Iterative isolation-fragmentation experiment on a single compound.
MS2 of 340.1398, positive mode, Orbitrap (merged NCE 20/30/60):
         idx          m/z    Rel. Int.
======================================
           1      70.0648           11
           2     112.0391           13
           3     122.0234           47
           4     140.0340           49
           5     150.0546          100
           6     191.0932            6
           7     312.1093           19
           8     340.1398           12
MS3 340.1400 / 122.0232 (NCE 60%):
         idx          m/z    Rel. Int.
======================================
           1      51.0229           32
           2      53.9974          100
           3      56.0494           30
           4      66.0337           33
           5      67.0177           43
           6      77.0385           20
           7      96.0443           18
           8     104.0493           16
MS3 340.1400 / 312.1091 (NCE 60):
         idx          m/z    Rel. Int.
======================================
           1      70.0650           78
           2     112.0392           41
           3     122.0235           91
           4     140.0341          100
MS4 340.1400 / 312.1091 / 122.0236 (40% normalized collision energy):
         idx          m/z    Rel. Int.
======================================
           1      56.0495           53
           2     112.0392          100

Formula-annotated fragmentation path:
C17H18N5O3+, minus C11H14N4O gives C6H4NO2+
C17H18N5O3+, minus C2H4 gives C15H14N5O3+, minus C9H10N4O gives C6H4NO2+
Q: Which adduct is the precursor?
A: [M+H]+
Q: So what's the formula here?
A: C17H17N5O3
Q: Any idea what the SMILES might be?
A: CCOc1ncccc1C(=O)N1CCC(Oc2nccnc2C#N)C1
